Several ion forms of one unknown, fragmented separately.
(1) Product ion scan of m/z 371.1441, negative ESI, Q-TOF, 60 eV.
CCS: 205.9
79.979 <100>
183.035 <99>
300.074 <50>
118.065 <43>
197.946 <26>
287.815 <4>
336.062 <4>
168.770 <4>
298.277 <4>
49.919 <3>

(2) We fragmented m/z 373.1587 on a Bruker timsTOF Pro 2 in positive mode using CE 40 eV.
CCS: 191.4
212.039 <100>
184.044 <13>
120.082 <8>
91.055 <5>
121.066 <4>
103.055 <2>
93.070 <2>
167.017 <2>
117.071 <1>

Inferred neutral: 372.1514 from 371.1441 as [M-H]-; 372.1514 from 373.1587 as [M+H]+
formula	C20H24N2O3S
fragments	from the [M+H]+ precursor, 212.039 C9H10NO3S+; 184.044 C8H10NO2S+; 120.082 C8H10N+; 91.055 C7H7+
smiles	Cc1cc(S(N)(=O)=O)cc(C(=O)N2CCCCC2c2ccccc2)c1C
